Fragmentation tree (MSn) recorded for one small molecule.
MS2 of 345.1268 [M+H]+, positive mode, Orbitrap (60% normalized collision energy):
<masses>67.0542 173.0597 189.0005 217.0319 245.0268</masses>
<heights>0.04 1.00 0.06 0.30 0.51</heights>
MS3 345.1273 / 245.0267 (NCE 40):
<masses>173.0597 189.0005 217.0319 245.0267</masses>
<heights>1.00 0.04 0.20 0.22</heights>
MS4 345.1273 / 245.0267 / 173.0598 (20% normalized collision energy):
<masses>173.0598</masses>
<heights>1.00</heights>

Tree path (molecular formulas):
C18H21N2O3S+, minus C5H12N2 gives C13H9O3S+
{"formula": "C18H20N2O3S", "smiles": "NC(CNC(=O)c1ccc(-c2ccc3c(c2)OCCO3)s1)C1CC1"}
